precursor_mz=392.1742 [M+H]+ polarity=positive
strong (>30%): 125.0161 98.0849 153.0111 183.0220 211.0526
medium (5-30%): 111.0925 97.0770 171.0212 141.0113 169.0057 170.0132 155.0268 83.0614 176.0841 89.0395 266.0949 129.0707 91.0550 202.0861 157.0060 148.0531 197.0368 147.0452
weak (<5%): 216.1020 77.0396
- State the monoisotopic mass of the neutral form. 391.1663
- State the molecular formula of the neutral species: C20H26ClN3O3
- Assigned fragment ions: 211.0526 C11H12ClO2+; 153.0111 C8H6ClO+; 125.0161 C7H6Cl+; 111.0925 C6H11N2+; 98.0849 C5H10N2+
- Resolved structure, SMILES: Cc1cc(CN2CCN(CCc3cc(Cl)c4c(c3)OCCCO4)CC2)no1
- Instrument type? Bruker timsTOF Pro 2
- CE: 60 eV
- Collision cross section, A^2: 187.8
